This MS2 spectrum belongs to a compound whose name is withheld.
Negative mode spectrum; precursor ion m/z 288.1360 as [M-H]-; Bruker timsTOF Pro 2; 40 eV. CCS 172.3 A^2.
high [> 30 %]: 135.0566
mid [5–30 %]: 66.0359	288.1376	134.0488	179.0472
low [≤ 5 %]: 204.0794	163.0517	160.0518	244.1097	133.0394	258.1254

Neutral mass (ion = [M-H]-): 288.1360 + 1.0073 = 289.1433 Da.
Candidates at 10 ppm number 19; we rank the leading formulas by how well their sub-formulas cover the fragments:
C15H19N3O3 +2.2 ppm, 92%
C8H19N9OS -0.2 ppm, 90%
C12H20FN3O4 -1.8 ppm, 89%
C15H19N3O3 accounts for the largest share of fragment intensity and is selected (+2.2 ppm, RDBE 8).
Breaking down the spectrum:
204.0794 C10H10N3O2-, loss of C5H8O
179.0472 C8H7N2O3-, loss of C7H11N
135.0566 C7H7N2O-, loss of C8H11NO2
134.0488 C7H6N2O-, loss of C8H12NO2
66.0359 C4H4N-, loss of C11H14N2O3
Bond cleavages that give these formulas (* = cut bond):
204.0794 *CCN(*)C(=O)c1cc(=O)[nH]c(C2CC2)n1
135.0566 *c1cc(=O)[nH]c(C2CC2)n1
134.0488 *c1cc(=O)[nH]c(C2CC2)n1
Taken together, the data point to 2-cyclopropyl-6-(3-cyclopropylmorpholine-4-carbonyl)-3,4-dihydropyrimidin-4-one (C15H19N3O3; O=C(c1cc(=O)[nH]c(C2CC2)n1)N1CCOCC1C1CC1).
